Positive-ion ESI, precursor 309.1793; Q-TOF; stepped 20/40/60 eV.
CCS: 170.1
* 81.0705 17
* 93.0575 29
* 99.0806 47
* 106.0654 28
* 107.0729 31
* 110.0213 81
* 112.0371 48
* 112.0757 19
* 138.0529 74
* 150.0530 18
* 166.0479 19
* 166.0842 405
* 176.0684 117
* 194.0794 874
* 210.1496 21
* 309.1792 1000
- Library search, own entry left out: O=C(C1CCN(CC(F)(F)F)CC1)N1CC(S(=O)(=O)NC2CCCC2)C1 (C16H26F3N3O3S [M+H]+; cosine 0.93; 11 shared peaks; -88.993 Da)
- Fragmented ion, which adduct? [M+H]+
- Neutral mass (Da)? 308.1712
- Empirical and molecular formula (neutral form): C14H23F3N2O2
- Resolved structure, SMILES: CC1(CNC(=O)C2CCN(CC(F)(F)F)CC2)CCCO1
- What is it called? N-[(2-methyloxolan-2-yl)methyl]-1-(2,2,2-trifluoroethyl)piperidine-4-carboxamide
